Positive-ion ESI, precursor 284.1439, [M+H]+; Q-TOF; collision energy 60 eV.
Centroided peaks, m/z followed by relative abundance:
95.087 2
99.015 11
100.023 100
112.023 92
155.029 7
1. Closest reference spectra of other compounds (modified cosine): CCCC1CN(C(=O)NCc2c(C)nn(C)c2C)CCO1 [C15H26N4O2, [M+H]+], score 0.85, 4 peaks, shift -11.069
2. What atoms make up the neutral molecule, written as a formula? C13H21N3O2S
3. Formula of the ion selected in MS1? C13H22N3O2S+
4. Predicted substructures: urea; thiazole
5. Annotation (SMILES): CC1(C)CC(NC(=O)NCCc2nccs2)CCO1
